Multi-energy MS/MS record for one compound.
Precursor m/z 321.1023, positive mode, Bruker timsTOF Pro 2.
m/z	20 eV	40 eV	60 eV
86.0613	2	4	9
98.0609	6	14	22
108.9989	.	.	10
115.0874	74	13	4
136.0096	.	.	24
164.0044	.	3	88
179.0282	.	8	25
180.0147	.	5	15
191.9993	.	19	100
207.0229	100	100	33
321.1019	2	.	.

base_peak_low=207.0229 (C9H7N2O2S+); base_peak_high=191.9993 (C8H4N2O2S+)
1. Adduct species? [M+H]+
2. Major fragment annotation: 207.0229 C9H7N2O2S+, 191.9993 C8H4N2O2S+, 179.0282 C8H7N2OS+, 164.0044 C7H4N2OS+, 136.0096 C6H4N2S+, 115.0874 C5H11N2O+, 98.0609 C5H8NO+
3. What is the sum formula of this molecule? C14H16N4O3S
4. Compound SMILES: COc1ccc2nc(NC(=O)N3CCC(C(N)=O)C3)sc2c1
